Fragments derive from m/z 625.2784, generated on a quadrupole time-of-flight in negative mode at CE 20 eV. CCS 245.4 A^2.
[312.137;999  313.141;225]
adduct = [2M-H]-
formula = C17H19N3O3
precursor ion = C34H37N6O6-
rdbe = 10
